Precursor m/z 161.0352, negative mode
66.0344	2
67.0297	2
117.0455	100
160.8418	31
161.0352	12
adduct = [M-H]-
candidate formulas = C8H6N2O2 (-2.8 ppm)
formula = C8H6N2O2
fragments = 117.0455 C7H5N2-
neutral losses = CO2 (carbon dioxide) to 117.0455
name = Imidazo[1,2-a]pyridine-7-carboxylic acid
smiles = O=C(O)c1ccn2ccnc2c1
instrument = Orbitrap ID-X
collision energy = NCE 20/30/60 merged
